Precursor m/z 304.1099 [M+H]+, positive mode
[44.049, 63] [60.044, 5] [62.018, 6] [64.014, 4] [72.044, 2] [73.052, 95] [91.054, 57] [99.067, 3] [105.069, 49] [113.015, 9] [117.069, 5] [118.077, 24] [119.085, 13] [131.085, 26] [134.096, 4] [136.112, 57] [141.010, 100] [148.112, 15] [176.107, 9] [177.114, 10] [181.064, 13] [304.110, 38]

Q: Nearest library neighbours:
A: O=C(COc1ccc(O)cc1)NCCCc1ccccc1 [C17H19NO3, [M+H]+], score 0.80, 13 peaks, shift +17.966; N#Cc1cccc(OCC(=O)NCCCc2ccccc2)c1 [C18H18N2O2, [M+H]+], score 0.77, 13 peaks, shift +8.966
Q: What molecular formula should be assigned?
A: C17H18ClNO2
Q: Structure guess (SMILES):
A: O=C(COc1ccc(Cl)cc1)NCCCc1ccccc1
Q: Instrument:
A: Orbitrap ID-X
Q: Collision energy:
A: NCE 30%
